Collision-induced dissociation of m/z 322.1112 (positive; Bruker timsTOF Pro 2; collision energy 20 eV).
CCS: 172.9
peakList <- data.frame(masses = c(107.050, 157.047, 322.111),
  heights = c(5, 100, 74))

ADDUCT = [M+H]+
NEUTRAL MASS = 321.1037
FORMULA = C14H13F2N5O2
PRECURSOR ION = C14H14F2N5O2+
FRAGMENTS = 157.047 C8H7F2O+, 107.050 C7H7O+
SMILES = CN(Cc1ccc(OC(F)F)cc1)c1nc(=O)c2cn[nH]c2[nH]1
